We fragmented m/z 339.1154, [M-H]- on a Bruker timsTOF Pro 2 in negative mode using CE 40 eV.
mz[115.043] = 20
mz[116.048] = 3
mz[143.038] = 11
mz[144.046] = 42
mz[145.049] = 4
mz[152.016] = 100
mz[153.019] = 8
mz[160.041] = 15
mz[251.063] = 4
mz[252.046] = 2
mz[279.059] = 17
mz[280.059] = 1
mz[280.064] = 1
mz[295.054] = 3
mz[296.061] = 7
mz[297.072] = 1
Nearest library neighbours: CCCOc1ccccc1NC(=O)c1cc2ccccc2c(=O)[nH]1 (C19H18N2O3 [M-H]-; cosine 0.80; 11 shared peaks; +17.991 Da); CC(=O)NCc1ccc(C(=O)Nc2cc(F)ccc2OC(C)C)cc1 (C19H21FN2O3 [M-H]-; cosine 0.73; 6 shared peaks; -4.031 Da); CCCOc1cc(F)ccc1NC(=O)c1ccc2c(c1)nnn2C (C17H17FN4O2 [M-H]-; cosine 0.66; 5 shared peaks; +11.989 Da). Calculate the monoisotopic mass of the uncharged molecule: 340.1223. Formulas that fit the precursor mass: C19H17FN2O3 (+1.0 ppm), C18H22ClFO3 (-4.3 ppm), C14H15F3N6O (-9.6 ppm); 69 CHNOPSFCl formulas within 10 ppm. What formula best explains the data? C19H17FN2O3. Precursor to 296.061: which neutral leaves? C3H7. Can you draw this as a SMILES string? CC(C)Oc1ccc(F)cc1NC(=O)c1cc2ccccc2c(=O)[nH]1.
